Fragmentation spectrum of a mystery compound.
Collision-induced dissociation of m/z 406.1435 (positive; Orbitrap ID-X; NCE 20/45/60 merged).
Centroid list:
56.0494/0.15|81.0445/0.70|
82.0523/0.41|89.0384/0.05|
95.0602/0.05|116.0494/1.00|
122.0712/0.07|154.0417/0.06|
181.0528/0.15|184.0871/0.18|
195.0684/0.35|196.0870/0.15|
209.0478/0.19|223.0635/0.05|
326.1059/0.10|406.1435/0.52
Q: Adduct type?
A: [M+H]+
Q: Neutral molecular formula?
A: C22H20ClN5O
Q: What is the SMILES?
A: N#Cc1ccc(Cn2cncc2CN2CCN(c3cccc(Cl)c3)C(=O)C2)cc1
